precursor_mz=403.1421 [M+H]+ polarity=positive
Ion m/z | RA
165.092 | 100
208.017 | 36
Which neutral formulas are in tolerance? C21H23ClN2O4 (+0.5 ppm), C12H19FN10O3S (+0.5 ppm), C17H24F5O3P (-8.7 ppm); 168 CHNOPSFCl formulas within 10 ppm
Which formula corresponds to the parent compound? C21H23ClN2O4
What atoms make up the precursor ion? C21H24ClN2O4+
Index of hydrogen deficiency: 11
SMILES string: c1(C)cc(OC)c(OC)cc1CN(C)C(=O)c1c[nH]c2cc(Cl)c(OC)cc12
Instrument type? Bruker timsTOF Pro 2
Collision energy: 20 eV
Collision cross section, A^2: 200.4
